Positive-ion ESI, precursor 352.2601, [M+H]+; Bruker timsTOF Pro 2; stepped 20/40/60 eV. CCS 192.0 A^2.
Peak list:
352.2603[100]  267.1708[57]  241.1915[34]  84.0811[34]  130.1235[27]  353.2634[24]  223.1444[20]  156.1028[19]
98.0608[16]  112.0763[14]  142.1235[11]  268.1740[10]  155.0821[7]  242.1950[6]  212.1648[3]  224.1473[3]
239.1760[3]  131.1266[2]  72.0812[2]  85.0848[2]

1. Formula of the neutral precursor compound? C19H33N3O3
2. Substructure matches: amide; urea; piperidine; morpholine
3. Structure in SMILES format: CC1COC(C)(C)CN1C(=O)C1CCCN(C(=O)NC2CCCC2)C1
